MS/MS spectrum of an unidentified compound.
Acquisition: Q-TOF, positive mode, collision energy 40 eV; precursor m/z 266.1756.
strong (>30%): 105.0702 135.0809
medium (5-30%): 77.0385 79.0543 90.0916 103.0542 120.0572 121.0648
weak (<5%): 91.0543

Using [M+H]+, the arithmetic 266.1756 - 1.0073 gives 265.1683 Da for M.
Tolerance 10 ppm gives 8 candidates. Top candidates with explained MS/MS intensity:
C8H23N7OS -0.6 ppm, 4%
C15H23NO3 +2.0 ppm, 100%
C9H24N5O2P +5.9 ppm, 8%
C13H20FN5 -7.4 ppm, 37%
C8H20FN7O2 +7.8 ppm, 58%
Best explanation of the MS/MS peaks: C15H23NO3 (+2.0 ppm, RDBE 5).
With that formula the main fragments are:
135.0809 C9H11O+, loss of C6H13NO2
121.0648 C8H9O+, loss of C7H15NO2
120.0572 C8H8O+, loss of C7H16NO2
105.0702 C8H9+, loss of C7H15NO3
103.0542 C8H7+, loss of C7H17NO3
90.0916 C4H12NO+, loss of C11H12O2
79.0543 C6H7+, loss of C9H17NO3
Structural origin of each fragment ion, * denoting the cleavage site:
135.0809 *C(C)c1cccc(OC)c1
105.0702 *c1cccc(C(*)C)c1
103.0542 *c1cccc(C(*)C)c1
90.0916 *NC(CC)CO
Structure: CCC(CO)NC(=O)CC(C)c1cccc(OC)c1 (C15H23NO3).
